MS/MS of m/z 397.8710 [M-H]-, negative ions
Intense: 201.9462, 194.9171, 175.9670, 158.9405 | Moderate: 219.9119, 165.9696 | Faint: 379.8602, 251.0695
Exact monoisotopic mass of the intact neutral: 398.8790. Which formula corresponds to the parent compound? C13H6Cl5NO3. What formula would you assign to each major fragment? 201.9462 C7H2Cl2NO2-, 175.9670 C6H4Cl2NO-, 158.9405 C6HCl2O-. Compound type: Benzenoids > Benzene and substituted derivatives > Anilides. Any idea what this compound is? Oxyclozanide. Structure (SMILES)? O=C(Nc1cc(Cl)cc(Cl)c1O)c1c(O)c(Cl)cc(Cl)c1Cl. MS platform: Orbitrap ID-X. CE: NCE 60.
